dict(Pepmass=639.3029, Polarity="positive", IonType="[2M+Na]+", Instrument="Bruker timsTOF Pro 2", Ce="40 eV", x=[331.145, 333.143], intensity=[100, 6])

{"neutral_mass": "308.1558", "formula": "C16H24N2O2S"}
